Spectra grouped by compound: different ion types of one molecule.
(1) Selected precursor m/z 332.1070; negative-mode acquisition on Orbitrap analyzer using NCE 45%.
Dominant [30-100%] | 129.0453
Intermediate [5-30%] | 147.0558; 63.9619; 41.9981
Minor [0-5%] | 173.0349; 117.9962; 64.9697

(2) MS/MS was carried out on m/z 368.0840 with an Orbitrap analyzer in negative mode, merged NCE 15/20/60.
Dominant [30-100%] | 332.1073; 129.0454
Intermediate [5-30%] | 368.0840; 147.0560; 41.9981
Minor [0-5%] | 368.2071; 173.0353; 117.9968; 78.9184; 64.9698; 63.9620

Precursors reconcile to 333.1143 from 332.1070 as [M-H]-; 333.1146 from 368.0840 as [M+Cl]-.
FORMULA: C16H19N3O3S
FRAGMENTS: from the [M+Cl]- precursor, 332.1073 C16H18N3O3S-, 129.0454 C8H5N2-, 63.9620 O2S-, 41.9981 CNO-
SMILES: CC1(C)CC(NC(=O)c2ccnc3ccncc23)CCS1(=O)=O
